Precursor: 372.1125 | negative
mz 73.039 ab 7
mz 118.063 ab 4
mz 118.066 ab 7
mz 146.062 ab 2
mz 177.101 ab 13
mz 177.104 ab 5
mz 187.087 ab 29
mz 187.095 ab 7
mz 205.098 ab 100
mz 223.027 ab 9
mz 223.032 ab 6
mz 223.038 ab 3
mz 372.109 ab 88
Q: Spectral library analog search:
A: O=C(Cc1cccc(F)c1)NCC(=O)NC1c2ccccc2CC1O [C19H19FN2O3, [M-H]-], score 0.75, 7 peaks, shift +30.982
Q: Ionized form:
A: [M-H]-
Q: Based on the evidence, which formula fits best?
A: C19H20ClN3O3
Q: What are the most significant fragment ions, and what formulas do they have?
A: 223.027 C10H8ClN2O2-, 205.098 C11H13N2O2-, 187.087 C11H11N2O-
Q: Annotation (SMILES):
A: O=C(CNC(=O)NCc1ccc(Cl)cc1)NC1c2ccccc2CC1O
Q: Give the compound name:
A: 2-({[(4-chlorophenyl)methyl]carbamoyl}amino)-N-(2-hydroxy-2,3-dihydro-1H-inden-1-yl)acetamide
Q: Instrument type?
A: Bruker timsTOF Pro 2
Q: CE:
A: stepped 20/40/60 eV
Q: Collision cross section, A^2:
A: 193.5
